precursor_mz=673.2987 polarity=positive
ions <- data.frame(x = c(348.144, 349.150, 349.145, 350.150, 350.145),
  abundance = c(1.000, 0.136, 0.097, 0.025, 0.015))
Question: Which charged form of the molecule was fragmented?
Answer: [2M+Na]+
Question: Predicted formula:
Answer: C17H19N5O2
Question: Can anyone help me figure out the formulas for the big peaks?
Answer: 348.144 C17H19N5NaO2+
Question: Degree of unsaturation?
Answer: 11
Question: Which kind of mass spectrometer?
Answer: Bruker timsTOF Pro 2
Question: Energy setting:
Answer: 20 eV
Question: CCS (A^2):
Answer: 247.8
